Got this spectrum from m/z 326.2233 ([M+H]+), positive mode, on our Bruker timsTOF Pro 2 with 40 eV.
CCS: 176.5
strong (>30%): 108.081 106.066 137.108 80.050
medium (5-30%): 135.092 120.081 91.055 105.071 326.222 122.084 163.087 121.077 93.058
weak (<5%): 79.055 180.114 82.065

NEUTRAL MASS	325.2154
FORMULA	C20H27N3O
SMILES	CC(c1cccnc1)N(C)C(=O)NC(C)C(C)(C)c1ccccc1
